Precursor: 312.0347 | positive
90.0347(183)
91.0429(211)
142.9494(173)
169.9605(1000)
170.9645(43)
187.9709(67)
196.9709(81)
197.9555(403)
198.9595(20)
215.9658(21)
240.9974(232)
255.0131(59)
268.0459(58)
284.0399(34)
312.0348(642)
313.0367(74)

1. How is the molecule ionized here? [M+H]+
2. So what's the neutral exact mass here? 311.0269
3. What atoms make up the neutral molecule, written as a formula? C12H14BrN3O2
4. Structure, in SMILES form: Cc1ccc(Br)c(C(=O)N2CCN(C)C(=O)C2)n1
5. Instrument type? Bruker timsTOF Pro 2
6. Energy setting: 20/40/60 eV combined
7. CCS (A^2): 155.2
